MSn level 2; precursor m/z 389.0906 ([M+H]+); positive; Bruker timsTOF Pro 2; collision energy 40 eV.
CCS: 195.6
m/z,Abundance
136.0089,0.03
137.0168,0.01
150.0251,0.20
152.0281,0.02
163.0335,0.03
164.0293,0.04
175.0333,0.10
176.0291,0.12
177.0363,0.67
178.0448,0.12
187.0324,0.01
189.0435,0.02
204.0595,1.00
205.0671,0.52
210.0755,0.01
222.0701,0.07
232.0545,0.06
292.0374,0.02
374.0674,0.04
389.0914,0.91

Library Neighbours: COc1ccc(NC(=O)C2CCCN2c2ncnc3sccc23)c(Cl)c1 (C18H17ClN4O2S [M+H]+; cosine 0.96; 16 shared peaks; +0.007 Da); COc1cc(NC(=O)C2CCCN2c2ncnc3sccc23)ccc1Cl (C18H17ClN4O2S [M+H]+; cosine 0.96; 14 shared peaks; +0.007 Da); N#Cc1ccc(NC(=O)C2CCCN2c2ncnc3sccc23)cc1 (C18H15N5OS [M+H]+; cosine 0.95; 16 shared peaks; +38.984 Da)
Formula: C18H17FN4OS2
Fragments: 374.0674 C17H15FN4OS2+; 232.0545 C11H10N3OS+; 205.0671 C12H13OS+; 204.0595 C10H10N3S+; 177.0363 C10H9OS+
Groups: amide; thioether; benzene ring; pyrrolidine; thiophene; pyrimidine; aryl fluoride
Smiles: CSc1ccc(NC(=O)C2CCCN2c2ncnc3sccc23)cc1F
Name: N-[3-fluoro-4-(methylsulfanyl)phenyl]-1-{thieno[2,3-d]pyrimidin-4-yl}pyrrolidine-2-carboxamide
